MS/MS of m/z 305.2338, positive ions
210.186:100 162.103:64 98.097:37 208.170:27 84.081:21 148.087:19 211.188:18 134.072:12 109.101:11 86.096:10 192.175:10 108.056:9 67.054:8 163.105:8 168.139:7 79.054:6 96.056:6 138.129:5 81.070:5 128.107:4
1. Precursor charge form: [M+H]+
2. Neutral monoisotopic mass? 304.2263
3. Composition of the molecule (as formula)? C17H28N4O
4. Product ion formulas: 210.186 C13H24NO+, 208.170 C13H22NO+, 162.103 C9H12N3+, 148.087 C8H10N3+, 134.072 C7H8N3+, 109.101 C8H13+, 98.097 C6H12N+, 84.081 C5H10N+
5. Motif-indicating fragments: 84.081 = tetrahydropyridinium (piperidine type)
6. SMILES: OC(CC1CCCC1)CN1CCC(Nc2cccnn2)CC1
7. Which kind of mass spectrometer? Bruker timsTOF Pro 2
8. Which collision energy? 40 eV
9. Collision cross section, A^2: 176.2
